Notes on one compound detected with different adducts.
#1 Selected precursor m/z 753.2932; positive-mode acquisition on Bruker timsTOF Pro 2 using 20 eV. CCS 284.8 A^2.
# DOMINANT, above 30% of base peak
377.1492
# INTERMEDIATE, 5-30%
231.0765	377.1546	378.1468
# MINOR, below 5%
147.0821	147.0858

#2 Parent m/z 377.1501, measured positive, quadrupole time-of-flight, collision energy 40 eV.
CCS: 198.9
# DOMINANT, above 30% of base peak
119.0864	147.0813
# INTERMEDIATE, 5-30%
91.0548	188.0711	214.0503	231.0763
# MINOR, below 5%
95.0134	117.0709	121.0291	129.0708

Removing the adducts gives 376.1430 from 753.2932 as [2M+H]+; 376.1428 from 377.1501 as [M+H]+.
formula	C22H20N2O4
fragments	from the [M+H]+ precursor, 231.0763 C12H11N2O3+, 214.0503 C12H8NO3+, 188.0711 C11H10NO2+, 147.0813 C10H11O+, 119.0864 C9H11+
smiles	N(C(=O)c1ccc(NC(=O)c2ccco2)cc1)C1CCOc2c(C)cccc21
name	N-(4-{[(4S)-8-methyl-3,4-dihydro-2H-1-benzopyran-4-yl]carbamoyl}phenyl)furan-2-carboxamide
